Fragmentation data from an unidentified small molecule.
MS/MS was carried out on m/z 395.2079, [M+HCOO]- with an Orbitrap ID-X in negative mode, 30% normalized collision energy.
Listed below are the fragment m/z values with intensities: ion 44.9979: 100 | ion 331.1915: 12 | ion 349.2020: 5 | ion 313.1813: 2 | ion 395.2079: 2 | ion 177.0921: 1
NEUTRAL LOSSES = CH2O2 (formic acid from the adduct) to 349.2020
FORMULA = C20H30O5
SMILES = C=C1C(=O)C23C(O)CC4C(C)(C)CCC(O)C4(CO)C2CCC1C3O
NAME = kamebakaurin
REPORTED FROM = Isodon umbrosus, Isodon excisus, Isodon rubescens, Isodon henryi, among others
